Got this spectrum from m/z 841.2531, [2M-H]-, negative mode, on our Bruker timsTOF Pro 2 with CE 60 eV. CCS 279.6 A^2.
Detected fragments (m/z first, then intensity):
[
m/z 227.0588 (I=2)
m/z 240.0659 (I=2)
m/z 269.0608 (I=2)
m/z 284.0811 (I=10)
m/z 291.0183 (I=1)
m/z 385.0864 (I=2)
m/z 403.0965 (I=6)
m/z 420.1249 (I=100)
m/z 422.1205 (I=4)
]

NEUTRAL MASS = 421.1308
FORMULA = C19H23N3O6S
SMILES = CCN(CC)S(=O)(=O)c1ccc(O)c(NC(=O)c2cccc(OCC(N)=O)c2)c1
